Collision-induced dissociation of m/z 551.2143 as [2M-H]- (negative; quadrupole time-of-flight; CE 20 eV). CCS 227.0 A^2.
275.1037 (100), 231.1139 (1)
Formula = C14H16N2O4
Fragments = 275.1037 C14H15N2O4-
Smiles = C1CC2(C(=O)O)CN(C(=O)c3cccnc3)CC2CO1
